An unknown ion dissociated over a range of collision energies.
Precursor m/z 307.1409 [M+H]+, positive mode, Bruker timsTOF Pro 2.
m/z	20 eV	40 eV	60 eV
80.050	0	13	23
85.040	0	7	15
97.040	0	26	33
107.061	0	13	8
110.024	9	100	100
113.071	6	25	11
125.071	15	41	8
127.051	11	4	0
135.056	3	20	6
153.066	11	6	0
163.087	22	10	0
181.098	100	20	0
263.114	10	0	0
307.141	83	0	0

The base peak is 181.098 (C9H13N2O2+) when the collision energy is low and 110.024 (C5H4NO2+) when it is high.
{"fragments": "263.114 C12H15N4O3+, 181.098 C9H13N2O2+, 163.087 C9H11N2O+, 153.066 C7H9N2O2+, 135.056 C7H7N2O+, 127.051 C5H7N2O2+, 125.071 C6H9N2O+, 113.071 C5H9N2O+", "formula": "C14H18N4O4", "smiles": "CCn1cc(OC2COCC2NC(=O)c2cc(C)on2)cn1"}
